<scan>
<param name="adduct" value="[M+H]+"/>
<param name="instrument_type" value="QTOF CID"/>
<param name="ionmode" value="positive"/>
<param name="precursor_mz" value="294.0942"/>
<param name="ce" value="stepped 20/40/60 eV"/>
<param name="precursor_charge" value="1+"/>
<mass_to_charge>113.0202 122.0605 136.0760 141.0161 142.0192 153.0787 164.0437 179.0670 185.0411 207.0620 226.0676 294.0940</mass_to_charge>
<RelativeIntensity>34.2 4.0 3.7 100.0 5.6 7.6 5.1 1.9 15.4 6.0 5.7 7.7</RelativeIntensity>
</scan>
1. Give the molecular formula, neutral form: C15H13F2NO3
2. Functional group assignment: amide, benzene ring, morpholine, furan, aryl fluoride
3. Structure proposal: O=C(c1cccc(F)c1F)N1CCOC(c2ccco2)C1
